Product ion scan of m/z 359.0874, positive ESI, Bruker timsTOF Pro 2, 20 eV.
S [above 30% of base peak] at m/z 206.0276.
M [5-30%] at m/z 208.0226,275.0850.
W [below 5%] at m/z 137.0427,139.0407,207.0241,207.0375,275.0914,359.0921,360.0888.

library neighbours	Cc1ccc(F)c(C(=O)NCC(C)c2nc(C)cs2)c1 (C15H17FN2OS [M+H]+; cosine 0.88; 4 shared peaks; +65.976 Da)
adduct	[M+H]+
neutral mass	358.0810
candidate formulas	C18H18N2O2S2 (-2.4 ppm), C10H12ClFN10O2 (-4.5 ppm), C21H11F5 (+5.7 ppm), C14H24Cl2O4S (+8.1 ppm); 131 CHNOPSFCl formulas within 10 ppm
formula	C18H18N2O2S2
fragments	275.0850 C14H15N2O2S+, 208.0226 C13H6NS+, 206.0276 C10H8NO2S+, 137.0427 C8H9S+
groups	amide; lactam; thioether; benzene ring; pyrrolidine; thiophene
smiles	C1(=O)CCSc2ccc(C(=O)N3CCCC3c3cccs3)cc2N1
